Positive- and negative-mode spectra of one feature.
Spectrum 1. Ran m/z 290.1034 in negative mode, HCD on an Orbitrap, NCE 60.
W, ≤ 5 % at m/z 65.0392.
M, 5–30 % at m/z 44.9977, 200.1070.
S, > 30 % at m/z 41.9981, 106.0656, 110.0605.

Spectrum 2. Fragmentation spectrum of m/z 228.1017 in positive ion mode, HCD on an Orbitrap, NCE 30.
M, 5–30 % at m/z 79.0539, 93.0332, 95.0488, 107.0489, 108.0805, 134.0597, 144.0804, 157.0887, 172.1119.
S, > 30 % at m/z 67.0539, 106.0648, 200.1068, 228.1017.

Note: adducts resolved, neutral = 245.1052 from 290.1034 as [M+HCOO]-; 245.1050 from 228.1017 as [M+H-H2O]+.
formula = C14H15NO3
fragments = from the [M+H-H2O]+ precursor, 200.1068 C13H14NO+, 172.1119 C12H14N+, 134.0597 C8H8NO+, 106.0648 C7H8N+, 67.0539 C5H7+
smiles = c1cc(NC(=O)C2CC=CC2)cc(C(=O)O)c1C
